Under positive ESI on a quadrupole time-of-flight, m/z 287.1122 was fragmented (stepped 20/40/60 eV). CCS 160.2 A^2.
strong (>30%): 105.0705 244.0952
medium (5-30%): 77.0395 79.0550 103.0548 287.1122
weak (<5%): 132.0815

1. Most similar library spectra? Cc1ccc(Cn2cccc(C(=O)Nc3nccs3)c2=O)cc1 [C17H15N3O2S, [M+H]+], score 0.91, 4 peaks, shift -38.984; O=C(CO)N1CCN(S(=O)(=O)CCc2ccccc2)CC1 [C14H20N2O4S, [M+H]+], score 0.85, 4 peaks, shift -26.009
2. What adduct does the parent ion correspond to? [M+H]+
3. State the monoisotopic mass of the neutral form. 286.1041
4. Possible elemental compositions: C12H13F3N4O (+2.7 ppm), C11H24Cl2N2S (+4.2 ppm), C11H17F3O5 (+7.4 ppm), C9H22N2O4S2 (+9.9 ppm); 35 CHNOPSFCl formulas within 10 ppm
5. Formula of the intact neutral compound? C12H13F3N4O
6. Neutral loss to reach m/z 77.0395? C9H8F2N4
7. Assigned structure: Cc1ccc(Cc2nnn(CC(O)C(F)(F)F)n2)cc1
